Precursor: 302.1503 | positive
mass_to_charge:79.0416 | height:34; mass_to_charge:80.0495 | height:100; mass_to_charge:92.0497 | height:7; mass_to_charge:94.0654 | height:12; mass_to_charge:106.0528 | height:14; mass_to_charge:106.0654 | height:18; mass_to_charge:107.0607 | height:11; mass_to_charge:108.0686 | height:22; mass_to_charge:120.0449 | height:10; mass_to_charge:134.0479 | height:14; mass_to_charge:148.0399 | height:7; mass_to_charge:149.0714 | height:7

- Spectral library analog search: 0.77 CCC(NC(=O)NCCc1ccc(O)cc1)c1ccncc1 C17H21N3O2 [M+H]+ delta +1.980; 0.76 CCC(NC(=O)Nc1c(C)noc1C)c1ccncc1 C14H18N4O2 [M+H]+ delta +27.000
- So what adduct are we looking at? [M+H]+
- Best-fit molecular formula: C16H19N3O3
- SMILES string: COC(=O)c1c(C)[nH]c(C(=O)NC(C)c2ccncc2)c1C
- Instrument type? Bruker timsTOF Pro 2
- Collision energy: 60 eV
- Collision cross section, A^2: 181.6
